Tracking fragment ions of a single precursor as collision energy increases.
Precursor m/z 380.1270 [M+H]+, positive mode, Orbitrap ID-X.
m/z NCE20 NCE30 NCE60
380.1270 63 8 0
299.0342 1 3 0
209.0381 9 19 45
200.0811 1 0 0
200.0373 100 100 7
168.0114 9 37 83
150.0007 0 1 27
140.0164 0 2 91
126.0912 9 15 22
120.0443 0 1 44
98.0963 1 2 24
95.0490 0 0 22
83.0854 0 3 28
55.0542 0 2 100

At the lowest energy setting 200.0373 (C8H10NO3S+) is the base peak; at the highest, 55.0542 (C4H7+) is.
Candidate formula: C17H21N3O5S
Structure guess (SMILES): N1(CC(=O)OC)N=C(C(=O)N2CCCCCC2)S(=O)(=O)c2ccccc21
Identify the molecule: METHYL [3-(1-AZEPANYLCARBONYL)-4,4-DIOXIDO-1H-4,1,2-BENZOTHIADIAZIN-1-YL]ACETATE
